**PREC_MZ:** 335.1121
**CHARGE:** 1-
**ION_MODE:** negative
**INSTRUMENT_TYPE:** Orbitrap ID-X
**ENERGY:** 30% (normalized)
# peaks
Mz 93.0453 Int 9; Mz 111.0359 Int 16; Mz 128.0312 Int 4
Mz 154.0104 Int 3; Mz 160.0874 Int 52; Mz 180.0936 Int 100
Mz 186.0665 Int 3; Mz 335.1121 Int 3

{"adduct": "[M-H]-", "formula": "C16H15F3N4O", "smiles": "O=C(Nc1cc(F)cc(F)c1)N1CCN(c2ncccc2F)CC1"}
